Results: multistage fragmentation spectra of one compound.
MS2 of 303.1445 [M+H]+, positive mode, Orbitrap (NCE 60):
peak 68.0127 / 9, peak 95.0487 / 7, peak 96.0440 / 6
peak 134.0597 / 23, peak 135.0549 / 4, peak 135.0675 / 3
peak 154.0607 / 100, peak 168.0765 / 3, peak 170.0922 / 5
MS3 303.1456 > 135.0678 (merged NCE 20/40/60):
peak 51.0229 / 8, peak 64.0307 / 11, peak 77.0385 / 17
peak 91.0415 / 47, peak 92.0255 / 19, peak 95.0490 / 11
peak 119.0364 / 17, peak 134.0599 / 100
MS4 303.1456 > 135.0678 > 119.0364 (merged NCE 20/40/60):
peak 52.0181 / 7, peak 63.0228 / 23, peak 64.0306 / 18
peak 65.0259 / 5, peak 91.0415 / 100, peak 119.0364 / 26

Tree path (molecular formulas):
C15H19N4O3+ -(C7H10N3O2)-> C8H9NO+ -(CH4)-> C7H5NO+
1. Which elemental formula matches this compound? C15H18N4O3
2. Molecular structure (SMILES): CCN(N=Cc1ccc(OC)cc1)c1cc(=O)n(C)c(=O)[nH]1
3. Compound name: 4-methoxybenzaldehyde ethyl(1-methyl-2,6-dioxo-1,2,3,6-tetrahydropyrimidin-4-yl)hydrazone
